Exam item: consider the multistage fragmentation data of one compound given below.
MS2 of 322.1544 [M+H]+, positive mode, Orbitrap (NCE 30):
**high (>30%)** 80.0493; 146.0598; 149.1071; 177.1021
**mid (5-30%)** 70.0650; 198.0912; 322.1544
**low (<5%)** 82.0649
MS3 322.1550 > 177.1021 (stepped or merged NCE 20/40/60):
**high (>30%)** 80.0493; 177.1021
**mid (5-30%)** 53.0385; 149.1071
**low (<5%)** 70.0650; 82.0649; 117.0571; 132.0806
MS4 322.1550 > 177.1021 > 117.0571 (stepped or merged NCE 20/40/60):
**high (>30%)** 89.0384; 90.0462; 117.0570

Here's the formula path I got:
C19H20N3O2+ -(C9H7NO)-> C10H13N2O+ -(C2H6NO)-> C8H7N+
1. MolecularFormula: C19H19N3O2
2. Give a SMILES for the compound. O=C(Cn1cccc1)N1CCC(Oc2ccc3ccccc3n2)C1
